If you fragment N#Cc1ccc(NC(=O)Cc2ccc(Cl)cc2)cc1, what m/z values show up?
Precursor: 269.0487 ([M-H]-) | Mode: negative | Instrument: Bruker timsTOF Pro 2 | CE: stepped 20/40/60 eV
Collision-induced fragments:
> 30 %:
125.0166 [C7H6Cl-] 269.0488 [C15H10ClN2O-]
5–30 %:
117.0467 [C7H5N2-] 150.9959 [C8H4ClO-]
≤ 5 %:
143.0258 [C8H3N2O-]
Collision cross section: 164.2
